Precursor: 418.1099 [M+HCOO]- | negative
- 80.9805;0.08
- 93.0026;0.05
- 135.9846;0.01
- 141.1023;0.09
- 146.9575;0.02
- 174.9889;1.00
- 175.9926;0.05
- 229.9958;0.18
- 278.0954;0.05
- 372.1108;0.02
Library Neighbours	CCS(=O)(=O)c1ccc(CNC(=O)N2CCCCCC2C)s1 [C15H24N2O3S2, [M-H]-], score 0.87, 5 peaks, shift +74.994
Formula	C15H23N3O4S2
Fragments	229.9958 C8H8NO3S2-, 174.9889 C6H7O2S2-, 141.1023 C7H13N2O-, 93.0026 C2H5O2S-, 80.9805 C4HS-
Groups	amide; sulfone; urea; thiophene
Smiles	C(=O)(NCc1ccc(S(=O)(=O)CC)s1)N1CCCN(C(C)=O)CC1
Instrument	Bruker timsTOF Pro 2
Collision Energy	40 eV
Ccs	271.6
